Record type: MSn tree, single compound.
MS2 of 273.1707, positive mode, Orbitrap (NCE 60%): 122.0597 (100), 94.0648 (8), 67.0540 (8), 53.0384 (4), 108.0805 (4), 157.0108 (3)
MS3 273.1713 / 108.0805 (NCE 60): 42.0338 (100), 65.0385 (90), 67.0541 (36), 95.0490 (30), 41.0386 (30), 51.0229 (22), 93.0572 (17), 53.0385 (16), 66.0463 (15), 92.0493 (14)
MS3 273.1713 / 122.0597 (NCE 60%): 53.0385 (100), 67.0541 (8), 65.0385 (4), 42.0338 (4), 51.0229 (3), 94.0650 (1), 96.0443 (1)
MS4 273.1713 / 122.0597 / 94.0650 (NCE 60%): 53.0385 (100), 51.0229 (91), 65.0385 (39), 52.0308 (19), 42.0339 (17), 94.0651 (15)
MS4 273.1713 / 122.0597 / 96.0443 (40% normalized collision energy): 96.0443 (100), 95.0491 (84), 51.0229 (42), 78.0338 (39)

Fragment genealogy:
C15H21N4O+, minus C8H11N3O gives C7H10N+
C15H21N4O+, minus C8H13N3 gives C7H8NO+, minus CO gives C6H8N+
C15H21N4O+, minus C8H13N3 gives C7H8NO+, minus C2H2 gives C5H6NO+
1. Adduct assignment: [M+H]+
2. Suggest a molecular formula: C15H20N4O
3. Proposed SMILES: Cc1ccc(C(=O)N2CCC(n3ccnc3)CC2)n1C
